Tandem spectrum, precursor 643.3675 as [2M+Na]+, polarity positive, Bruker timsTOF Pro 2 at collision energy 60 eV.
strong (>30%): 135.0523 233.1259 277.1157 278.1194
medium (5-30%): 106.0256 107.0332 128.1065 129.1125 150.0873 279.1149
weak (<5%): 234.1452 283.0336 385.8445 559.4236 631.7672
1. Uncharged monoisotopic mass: 310.1893
2. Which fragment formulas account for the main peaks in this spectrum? 277.1157 C12H18N2NaO4+, 233.1259 C11H18N2NaO2+, 135.0523 C5H8N2NaO+
3. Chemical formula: C16H26N2O4
4. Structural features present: ester, amide
5. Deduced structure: CCC(CC)(C(=O)NCc1cc(C)on1)C(=O)OC(C)(C)C
6. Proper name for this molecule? tert-butyl 2-ethyl-2-{[(5-methyl-1,2-oxazol-3-yl)methyl]carbamoyl}butanoate
